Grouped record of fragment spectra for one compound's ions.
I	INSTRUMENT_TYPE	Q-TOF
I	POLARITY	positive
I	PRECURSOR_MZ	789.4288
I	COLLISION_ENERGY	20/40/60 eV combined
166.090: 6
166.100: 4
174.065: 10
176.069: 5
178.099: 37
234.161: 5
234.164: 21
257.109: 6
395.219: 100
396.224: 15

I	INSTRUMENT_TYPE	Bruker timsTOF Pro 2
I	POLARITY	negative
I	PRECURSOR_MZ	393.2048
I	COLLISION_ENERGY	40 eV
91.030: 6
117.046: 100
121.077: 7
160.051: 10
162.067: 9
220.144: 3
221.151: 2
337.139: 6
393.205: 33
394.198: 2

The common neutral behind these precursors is 394.2108 from 789.4288 as [2M+H]+, 394.2121 from 393.2048 as [M-H]-.
1. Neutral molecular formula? C21H26N6O2
2. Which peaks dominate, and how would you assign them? from the [M-H]- precursor, 162.067 C8H8N3O-, 160.051 C8H6N3O-, 121.077 C7H9N2-, 117.046 C7H5N2-, 91.030 C5H3N2-
3. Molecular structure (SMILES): n12ccc(C(=O)NCC3CC(=O)N(C(C)(C)C)C3c3cnn(C)c3)cc1cnc2
